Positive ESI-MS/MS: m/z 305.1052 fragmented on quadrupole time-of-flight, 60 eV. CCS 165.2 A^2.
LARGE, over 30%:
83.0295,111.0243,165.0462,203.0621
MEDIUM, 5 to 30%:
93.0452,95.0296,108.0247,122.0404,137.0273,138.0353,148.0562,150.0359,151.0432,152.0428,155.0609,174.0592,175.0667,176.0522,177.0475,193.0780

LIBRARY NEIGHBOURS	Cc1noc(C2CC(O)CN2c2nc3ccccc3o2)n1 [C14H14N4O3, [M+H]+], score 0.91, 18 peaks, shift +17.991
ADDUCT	[M+H]+
FORMULA	C14H13FN4O3
FRAGMENTS	177.0475 C9H6FN2O+, 176.0522 C10H7FNO+, 93.0452 C5H5N2+
RDBE	10
GROUPS	alcohol; benzene ring; pyrrolidine; aryl fluoride
SMILES	Cc1noc(C2CC(O)CN2c2nc3cc(F)ccc3o2)n1
